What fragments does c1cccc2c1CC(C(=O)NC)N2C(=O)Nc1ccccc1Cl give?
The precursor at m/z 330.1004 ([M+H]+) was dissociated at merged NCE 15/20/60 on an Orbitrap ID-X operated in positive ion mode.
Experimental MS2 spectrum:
# mass,Relative intensity [%],label
91.054,3,C7H7+
118.065,100,C8H8N+
175.087,3,C10H11N2O+
177.102,38,C10H13N2O+
203.082,21,C11H11N2O2+
271.064,10,C15H12ClN2O+
299.058,4,C16H12ClN2O2+
